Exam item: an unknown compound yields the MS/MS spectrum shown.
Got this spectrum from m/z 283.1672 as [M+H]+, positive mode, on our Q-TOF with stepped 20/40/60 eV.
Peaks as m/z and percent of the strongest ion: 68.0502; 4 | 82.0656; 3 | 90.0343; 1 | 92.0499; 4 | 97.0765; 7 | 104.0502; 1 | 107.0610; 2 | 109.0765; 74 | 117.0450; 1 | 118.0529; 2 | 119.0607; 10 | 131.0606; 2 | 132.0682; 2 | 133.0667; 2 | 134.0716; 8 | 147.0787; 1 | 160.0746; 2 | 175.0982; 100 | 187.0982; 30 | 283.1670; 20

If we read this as [M+H]+, the neutral should be 283.1672 - 1.0073 = 282.1599 Da.
How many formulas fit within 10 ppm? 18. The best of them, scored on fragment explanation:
C12H19FN6O -1.8 ppm, 85%
C15H18N6 +2.2 ppm, 97%
C14H23ClN4 -4.3 ppm, 44%
C14H22N2O4 +7.0 ppm, 41%
C12H22N6S -9.7 ppm, 86%
C15H18N6 was retained as the molecular formula: +2.2 ppm, RDBE 10, best fragment agreement.
Fragment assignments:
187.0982 C10H11N4+, loss of C5H8N2
175.0982 C9H11N4+, loss of C6H8N2
109.0765 C6H9N2+, loss of C9H10N4
97.0765 C5H9N2+, loss of C10H10N4
92.0499 C6H6N+, loss of C9H13N5
Our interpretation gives N-[(3,5-dimethyl-1H-pyrazol-4-yl)methyl]-3-(1-methyl-1H-1,2,4-triazol-3-yl)aniline (C15H18N6): Cc1n[nH]c(C)c1CNc1cccc(-c2ncn(C)n2)c1
